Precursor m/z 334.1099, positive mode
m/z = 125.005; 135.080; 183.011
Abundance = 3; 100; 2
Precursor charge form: [M+H]+
Elemental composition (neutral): C17H19NO4S
Give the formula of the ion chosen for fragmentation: C17H20NO4S+
Structural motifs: ester, amide, methoxy, benzene ring, thiophene
Propose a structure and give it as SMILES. COc1ccc(C(C)NC(=O)COC(=O)c2sccc2C)cc1
MS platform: Orbitrap ID-X
CE: 20% (normalized)
